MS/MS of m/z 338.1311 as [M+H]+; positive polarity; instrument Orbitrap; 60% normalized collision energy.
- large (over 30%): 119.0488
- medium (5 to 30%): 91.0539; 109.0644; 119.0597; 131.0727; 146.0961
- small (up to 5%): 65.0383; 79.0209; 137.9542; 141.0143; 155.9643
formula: C19H19N3OS
precursor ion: C19H20N3OS+
fragments: 119.0488 C8H7O+, 91.0539 C7H7+
smiles: Cc1cccc(C(=O)Nc2nnc(-c3c(C)cc(C)cc3C)s2)c1
